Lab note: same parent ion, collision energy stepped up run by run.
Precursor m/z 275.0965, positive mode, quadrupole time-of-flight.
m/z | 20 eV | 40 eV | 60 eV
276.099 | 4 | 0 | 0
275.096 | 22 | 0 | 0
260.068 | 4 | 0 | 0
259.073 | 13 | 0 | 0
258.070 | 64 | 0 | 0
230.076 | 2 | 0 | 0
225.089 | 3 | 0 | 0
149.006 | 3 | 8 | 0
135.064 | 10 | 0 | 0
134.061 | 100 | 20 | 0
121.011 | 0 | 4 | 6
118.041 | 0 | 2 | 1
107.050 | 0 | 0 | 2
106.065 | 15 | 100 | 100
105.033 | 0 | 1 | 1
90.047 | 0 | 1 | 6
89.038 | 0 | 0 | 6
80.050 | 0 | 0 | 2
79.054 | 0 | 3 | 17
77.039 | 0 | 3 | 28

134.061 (C8H8NO+) rules the low-energy spectrum, and 106.065 (C7H8N+) rules the high-energy one.
Which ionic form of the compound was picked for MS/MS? [M+H]+. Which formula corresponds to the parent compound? C13H14N4OS. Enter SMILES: NC(=O)c1ccc(CSc2nnc(C3CC3)[nH]2)cc1.
